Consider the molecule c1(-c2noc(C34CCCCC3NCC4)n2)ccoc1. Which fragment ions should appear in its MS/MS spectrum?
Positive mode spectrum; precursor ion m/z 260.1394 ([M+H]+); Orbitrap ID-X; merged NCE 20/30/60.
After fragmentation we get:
{67.0539   7 C5H7+, 79.0539   5 C6H7+, 81.0695   4 C6H9+, 82.0648   5 C5H8N+, 95.0851   17 C7H11+, 96.0804   3 C6H10N+, 122.0961   5 C8H12N+, 124.1116   100 C8H14N+, 152.1067   2, 260.1395   62 C14H18N3O2+}
